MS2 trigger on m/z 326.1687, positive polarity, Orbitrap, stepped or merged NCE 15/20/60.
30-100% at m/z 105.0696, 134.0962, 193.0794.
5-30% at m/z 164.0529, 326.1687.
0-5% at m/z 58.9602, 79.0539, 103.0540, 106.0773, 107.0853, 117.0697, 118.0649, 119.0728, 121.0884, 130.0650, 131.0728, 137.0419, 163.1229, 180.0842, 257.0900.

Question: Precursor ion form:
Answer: [M+H]+
Question: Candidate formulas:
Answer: C19H23N3S (+0.5 ppm), C18H25ClFNO (+1.7 ppm), C16H21F2N3O2 (+3.8 ppm), C9H24N7O4P (-4.0 ppm), C10H24ClN7O3 (-4.6 ppm); 13 CHNOPSFCl formulas within 5 ppm
Question: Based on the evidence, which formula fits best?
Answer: C19H23N3S
Question: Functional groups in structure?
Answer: tertiary amine, aniline nitrogen, benzene ring
Question: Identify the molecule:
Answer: 1-(2,3-dimethylphenyl)-5-(2-phenylethyl)-1,3,5-triazinane-2-thione
Question: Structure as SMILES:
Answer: Cc1cccc(N2CN(CCc3ccccc3)CNC2=S)c1C
